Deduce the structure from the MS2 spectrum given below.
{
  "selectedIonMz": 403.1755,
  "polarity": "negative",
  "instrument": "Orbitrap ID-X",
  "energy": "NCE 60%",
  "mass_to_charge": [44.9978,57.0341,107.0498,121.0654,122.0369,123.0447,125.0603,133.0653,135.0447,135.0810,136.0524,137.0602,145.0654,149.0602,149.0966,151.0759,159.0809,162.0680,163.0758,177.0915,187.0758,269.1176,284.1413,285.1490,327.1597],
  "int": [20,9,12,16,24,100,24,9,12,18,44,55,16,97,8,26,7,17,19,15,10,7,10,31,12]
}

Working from [M+HCOO]-: M = 403.1755 - 44.9982 = 358.1773 Da.
Only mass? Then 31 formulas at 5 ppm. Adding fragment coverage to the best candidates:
C15H27N4O4P +0.9 ppm, 100%
C21H26O5 -2.0 ppm, 100%
C14H26N6O3S -3.9 ppm, 100%
Equal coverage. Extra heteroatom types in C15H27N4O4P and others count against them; C21H26O5 stands (-2.0 ppm, RDBE 9).
Top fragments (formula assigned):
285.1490 C18H21O3-, loss of C4H6O4
149.0602 C9H9O2-, loss of C13H18O5
137.0602 C8H9O2-, loss of C14H18O5
136.0524 C8H8O2-, loss of C14H19O5
123.0447 C7H7O2-, loss of C15H20O5
Chemical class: Lipids and lipid-like molecules > Steroids and steroid derivatives > Hydroxysteroids
The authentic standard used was prednisone, C21H26O5, SMILES CC12CC(=O)C3C(CCC4=CC(=O)C=CC43C)C1CCC2(O)C(=O)CO.
